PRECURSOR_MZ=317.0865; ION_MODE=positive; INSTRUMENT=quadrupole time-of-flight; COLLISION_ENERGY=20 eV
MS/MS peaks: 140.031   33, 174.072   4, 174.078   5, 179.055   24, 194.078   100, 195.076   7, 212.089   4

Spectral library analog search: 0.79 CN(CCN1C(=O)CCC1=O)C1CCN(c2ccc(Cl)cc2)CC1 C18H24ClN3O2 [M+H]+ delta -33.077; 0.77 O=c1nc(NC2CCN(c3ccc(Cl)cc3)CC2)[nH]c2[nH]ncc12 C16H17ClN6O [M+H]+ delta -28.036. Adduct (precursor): [M+H]+. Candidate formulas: C12H14F2N4O2S (-4.2 ppm), C14H12N4O5 (-4.9 ppm), C12H14ClF5N2 (+8.4 ppm); 64 CHNOPSFCl formulas within 10 ppm. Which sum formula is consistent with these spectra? C12H14F2N4O2S. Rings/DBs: 7. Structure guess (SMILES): c1(-n2cc(C(C)(C)NS(C)(=O)=O)nn2)cccc(F)c1F.
